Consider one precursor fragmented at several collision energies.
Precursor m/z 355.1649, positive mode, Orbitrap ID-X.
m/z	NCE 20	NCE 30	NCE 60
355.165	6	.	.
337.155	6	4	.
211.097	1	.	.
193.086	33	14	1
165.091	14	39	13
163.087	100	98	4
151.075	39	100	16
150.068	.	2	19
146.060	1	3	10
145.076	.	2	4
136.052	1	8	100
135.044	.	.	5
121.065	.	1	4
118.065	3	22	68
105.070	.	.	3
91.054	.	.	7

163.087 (C9H11N2O+) rules the low-energy spectrum, and 136.052 (C8H8O2+) rules the high-energy one.
Q: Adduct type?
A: [M+H]+
Q: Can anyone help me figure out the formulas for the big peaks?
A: 193.086 C11H13O3+; 165.091 C10H13O2+; 163.087 C9H11N2O+; 151.075 C9H11O2+; 150.068 C9H10O2+; 146.060 C9H8NO+; 136.052 C8H8O2+; 118.065 C8H8N+
Q: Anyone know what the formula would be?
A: C20H22N2O4
Q: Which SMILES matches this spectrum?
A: COc1cccc(CCC(=O)NC2Cc3ccccc3NC2=O)c1OC
